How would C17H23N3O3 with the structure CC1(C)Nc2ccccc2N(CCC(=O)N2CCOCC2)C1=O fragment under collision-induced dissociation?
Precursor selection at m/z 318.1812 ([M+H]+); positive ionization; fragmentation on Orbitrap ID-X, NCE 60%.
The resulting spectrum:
mz,intensity,formula
55.0176,4,C3H3O+
88.0754,4,C4H10NO+
119.0602,4,C7H7N2+
133.0759,15,C8H9N2+
144.0807,13,C10H10N+
146.0837,7,C9H10N2+
149.1072,4,C9H13N2+
161.1073,100,C10H13N2+
185.1073,3,C12H13N2+
203.1182,2,C12H15N2O+
